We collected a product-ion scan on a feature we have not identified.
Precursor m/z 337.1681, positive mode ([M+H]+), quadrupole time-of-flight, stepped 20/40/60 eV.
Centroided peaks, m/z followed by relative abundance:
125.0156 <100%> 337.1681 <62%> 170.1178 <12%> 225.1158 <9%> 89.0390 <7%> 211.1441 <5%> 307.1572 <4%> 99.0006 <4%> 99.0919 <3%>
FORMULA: C18H25ClN2O2
SMILES: C(=O)(C1CCCOC1)N1CCCN(Cc2ccc(Cl)cc2)CC1
